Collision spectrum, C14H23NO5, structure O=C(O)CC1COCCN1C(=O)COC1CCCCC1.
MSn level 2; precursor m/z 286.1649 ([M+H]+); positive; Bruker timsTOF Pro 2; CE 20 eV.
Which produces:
**abundant (30-100%)** 144.066 [C6H10NO3+]; 186.076 [C8H12NO4+]; 204.087 [C8H14NO5+]
**less abundant (5-30%)** 83.086 [C6H11+]
**low abundance (0-5%)** 86.061 [C4H8NO+]; 102.055 [C4H8NO2+]; 146.081 [C6H12NO3+]; 286.165 [C14H24NO5+]
